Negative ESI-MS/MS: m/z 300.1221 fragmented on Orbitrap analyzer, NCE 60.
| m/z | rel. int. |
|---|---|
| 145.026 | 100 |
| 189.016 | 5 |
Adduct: [M-H]-
Formula: C15H18F3NO2
Precursor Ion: C15H17F3NO2-
Smiles: CC1(CNC(=O)c2cccc(C(F)(F)F)c2)CCOCC1
